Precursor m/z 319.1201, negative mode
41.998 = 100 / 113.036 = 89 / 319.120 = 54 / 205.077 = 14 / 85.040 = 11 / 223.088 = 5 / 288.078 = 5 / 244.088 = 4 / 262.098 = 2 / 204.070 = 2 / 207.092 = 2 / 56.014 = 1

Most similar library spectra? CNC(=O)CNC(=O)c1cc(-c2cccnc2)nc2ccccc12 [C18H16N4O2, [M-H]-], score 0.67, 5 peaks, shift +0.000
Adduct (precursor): [M-H]-
Which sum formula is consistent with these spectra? C18H16N4O2
Key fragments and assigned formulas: 288.078 C17H10N3O2-; 244.088 C16H10N3-; 205.077 C14H9N2-; 113.036 C4H5N2O2-; 85.040 C3H5N2O-; 41.998 CNO-
Suggested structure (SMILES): CNC(=O)CNC(=O)c1cc(-c2ccccn2)nc2ccccc12
Instrument: Orbitrap ID-X, MSn scans merged into one pseudo-MS2
Energy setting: NCE 20/30/40/60 merged
